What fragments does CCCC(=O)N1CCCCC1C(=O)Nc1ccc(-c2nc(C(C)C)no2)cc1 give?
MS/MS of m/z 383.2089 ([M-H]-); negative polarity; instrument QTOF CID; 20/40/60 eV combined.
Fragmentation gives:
133.0406 15
186.0308 28
244.1089 11
270.1614 11
313.1674 100
383.2087 58
